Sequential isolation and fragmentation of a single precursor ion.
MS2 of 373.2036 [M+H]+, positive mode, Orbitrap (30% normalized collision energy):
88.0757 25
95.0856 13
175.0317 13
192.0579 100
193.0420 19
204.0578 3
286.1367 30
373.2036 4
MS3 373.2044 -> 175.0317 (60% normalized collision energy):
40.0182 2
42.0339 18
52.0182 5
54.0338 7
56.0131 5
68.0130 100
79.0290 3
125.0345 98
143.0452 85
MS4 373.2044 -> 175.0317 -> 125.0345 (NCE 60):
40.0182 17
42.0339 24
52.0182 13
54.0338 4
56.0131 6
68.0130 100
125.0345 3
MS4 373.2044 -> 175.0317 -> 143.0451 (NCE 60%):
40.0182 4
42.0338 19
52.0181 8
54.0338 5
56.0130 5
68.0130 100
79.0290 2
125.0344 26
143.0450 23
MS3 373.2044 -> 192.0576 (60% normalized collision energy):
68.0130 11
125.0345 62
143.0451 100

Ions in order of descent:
C17H27F2N4O3+ -(C11H22N2O)-> C6H5F2N2O2+ -(CF2)-> C5H5N2O2+
C17H27F2N4O3+ -(C11H19NO)-> C6H8F2N3O2+
Empirical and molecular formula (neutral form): C17H26F2N4O3. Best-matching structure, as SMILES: Cn1nc(C(=O)NCC2(N3CCOCC3)CCCCC2)cc1OC(F)F. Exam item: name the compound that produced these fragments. 5-(difluoromethoxy)-1-methyl-N-{[1-(morpholin-4-yl)cyclohexyl]methyl}-1H-pyrazole-3-carboxamide.
